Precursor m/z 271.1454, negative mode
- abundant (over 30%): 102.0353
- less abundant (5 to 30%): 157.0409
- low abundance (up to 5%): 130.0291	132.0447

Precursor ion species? [M-H]-. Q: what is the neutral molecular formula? C16H20N2O2. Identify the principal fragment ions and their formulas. 157.0409 C9H5N2O-, 102.0353 C7H4N-. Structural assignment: N#Cc1cccc(C(=O)NCC2(O)CCCCCC2)c1. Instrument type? Bruker timsTOF Pro 2. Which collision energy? 40 eV. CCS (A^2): 169.3.
